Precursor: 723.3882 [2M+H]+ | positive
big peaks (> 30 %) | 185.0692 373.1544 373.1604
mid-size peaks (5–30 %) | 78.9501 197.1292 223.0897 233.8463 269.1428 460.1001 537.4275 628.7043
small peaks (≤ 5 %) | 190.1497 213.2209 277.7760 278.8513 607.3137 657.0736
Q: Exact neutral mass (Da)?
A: 361.1903
Q: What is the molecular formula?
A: C21H23N5O
Q: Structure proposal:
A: Cc1cn(-c2ccccc2)nc1C(=O)N1CCN(Cc2cccnc2)CC1
Q: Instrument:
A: Bruker timsTOF Pro 2
Q: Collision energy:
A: 60 eV
Q: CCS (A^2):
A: 262.5
